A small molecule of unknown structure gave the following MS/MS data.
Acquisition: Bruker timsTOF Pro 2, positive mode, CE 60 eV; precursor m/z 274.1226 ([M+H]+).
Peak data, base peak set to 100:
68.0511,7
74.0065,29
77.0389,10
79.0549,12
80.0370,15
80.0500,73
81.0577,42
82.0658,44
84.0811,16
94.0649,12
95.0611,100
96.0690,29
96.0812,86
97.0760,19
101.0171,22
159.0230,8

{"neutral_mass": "273.1147", "formula": "C11H19N3O3S", "rdbe": "4", "groups": "alcohol; sulfonamide; pyrrolidine; imidazole", "smiles": "Cc1nc(S(=O)(=O)N2CC(C)C(CO)C2)cn1C"}
